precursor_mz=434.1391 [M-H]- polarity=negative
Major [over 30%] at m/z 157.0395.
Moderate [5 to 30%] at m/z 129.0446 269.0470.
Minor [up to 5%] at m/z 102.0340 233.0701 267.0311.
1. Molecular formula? C23H22ClN5O2
2. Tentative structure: Cc1nn(C)c(C)c1CNC(=O)c1[nH]c2ccccc2c1NC(=O)c1ccc(Cl)cc1
3. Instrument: Orbitrap ID-X
4. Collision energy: NCE 60%
